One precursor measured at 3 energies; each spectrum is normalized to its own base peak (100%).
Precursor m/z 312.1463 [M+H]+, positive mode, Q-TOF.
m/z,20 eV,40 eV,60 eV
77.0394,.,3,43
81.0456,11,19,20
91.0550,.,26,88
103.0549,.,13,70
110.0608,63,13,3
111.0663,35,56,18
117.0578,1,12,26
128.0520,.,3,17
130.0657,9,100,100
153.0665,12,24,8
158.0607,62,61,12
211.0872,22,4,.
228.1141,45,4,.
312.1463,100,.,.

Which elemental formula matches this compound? C16H17N5O2. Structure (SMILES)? n1cc(CNC(=O)c2cn(-c3ccccc3C)nn2)oc1CC.
